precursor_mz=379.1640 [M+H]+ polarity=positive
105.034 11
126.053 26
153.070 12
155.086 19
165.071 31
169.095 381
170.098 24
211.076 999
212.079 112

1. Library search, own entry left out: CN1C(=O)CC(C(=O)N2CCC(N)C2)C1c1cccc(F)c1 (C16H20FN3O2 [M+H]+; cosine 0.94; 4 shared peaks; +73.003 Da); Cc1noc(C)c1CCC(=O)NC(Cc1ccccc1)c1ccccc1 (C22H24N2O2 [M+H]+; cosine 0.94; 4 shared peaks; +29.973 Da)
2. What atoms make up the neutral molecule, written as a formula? C20H21F3N2O2
3. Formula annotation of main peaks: 211.076 C14H11O2+, 169.095 C6H12F3N2+
4. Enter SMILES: O=C(c1cc(Cc2ccccc2)ccc1O)N1CCN(CC(F)(F)F)CC1
5. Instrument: Bruker timsTOF Pro 2
6. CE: 40 eV
7. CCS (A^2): 185.3
